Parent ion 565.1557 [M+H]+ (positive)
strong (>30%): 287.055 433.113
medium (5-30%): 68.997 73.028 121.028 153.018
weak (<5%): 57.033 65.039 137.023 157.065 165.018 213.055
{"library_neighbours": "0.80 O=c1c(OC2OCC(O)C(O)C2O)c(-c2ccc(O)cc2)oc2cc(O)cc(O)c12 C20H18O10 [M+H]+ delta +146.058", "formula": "C26H28O14", "fragments": "433.113 C21H21O10+, 287.055 C15H11O6+, 153.018 C7H5O4+, 73.028 C3H5O2+, 68.997 C3HO2+, 57.033 C3H5O+", "diagnostic_ions": "153.018 = flavonoid A-ring RDA ion (1,3A+)", "class": "Phenylpropanoids and polyketides > Flavonoids > Flavonoid glycosides", "np_class": "Shikimates and Phenylpropanoids > Flavonoids > Flavonols", "name": "Kaenpferol 3-xyloside 7-rhamnoside", "smiles": "Oc1ccc(-c2oc3cc(OC4OC(C)C(O)C(O)C4O)cc(O)c3c(=O)c2OC2OCC(O)C(O)C2O)cc1", "reported_from": "Vicia faba, Lotus tenuis, Lotus hirsutus, Lotus edulis", "instrument": "Orbitrap ID-X, MSn scans merged into one pseudo-MS2", "collision_energy": "stepped or merged NCE 15/20/40/60"}
